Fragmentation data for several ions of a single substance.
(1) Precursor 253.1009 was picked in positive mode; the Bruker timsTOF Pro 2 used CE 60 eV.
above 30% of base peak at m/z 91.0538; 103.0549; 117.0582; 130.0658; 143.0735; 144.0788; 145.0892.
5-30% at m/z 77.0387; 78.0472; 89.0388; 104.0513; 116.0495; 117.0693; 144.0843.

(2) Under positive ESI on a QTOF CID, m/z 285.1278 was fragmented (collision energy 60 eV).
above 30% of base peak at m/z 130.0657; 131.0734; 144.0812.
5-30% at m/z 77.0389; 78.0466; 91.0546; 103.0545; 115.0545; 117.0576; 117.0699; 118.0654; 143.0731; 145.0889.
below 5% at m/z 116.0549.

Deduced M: 284.1198 from 253.1009 as [M+H-CH3OH]+; 284.1205 from 285.1278 as [M+H]+.
Top-ranked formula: C13H20N2O3S. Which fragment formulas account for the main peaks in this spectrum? from the [M+H-CH3OH]+ precursor, 145.0892 C10H11N+, 144.0788 C10H10N+, 130.0658 C9H8N+, 103.0549 C8H7+, 91.0538 C7H7+. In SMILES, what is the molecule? COCCN1CCc2ccc(S(=O)(=O)N(C)C)cc21.
